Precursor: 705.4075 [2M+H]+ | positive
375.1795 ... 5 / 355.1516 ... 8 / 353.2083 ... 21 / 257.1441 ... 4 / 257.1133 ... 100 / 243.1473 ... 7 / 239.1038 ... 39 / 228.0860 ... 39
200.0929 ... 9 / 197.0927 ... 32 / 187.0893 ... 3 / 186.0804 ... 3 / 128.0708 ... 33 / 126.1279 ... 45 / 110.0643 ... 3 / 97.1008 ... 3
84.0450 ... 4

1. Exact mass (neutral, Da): 352.1998
2. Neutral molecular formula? C18H28N2O5
3. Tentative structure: O=C(O)CC1CN(C(=O)C2CC(=O)N(C3CCCCCC3)C2)CCO1
4. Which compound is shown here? 2-[4-(1-cycloheptyl-5-oxopyrrolidine-3-carbonyl)morpholin-2-yl]acetic acid
5. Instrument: Bruker timsTOF Pro 2
6. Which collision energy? 60 eV
7. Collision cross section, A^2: 265.0
